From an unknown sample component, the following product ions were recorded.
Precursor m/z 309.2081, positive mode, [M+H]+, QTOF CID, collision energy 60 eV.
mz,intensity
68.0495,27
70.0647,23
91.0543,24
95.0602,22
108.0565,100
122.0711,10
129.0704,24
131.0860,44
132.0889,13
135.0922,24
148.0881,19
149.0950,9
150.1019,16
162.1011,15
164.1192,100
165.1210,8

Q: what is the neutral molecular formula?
C19H24N4
Structure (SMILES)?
N(Cc1cnc(N2CCCC2)nc1)C1CCCc2ccccc21
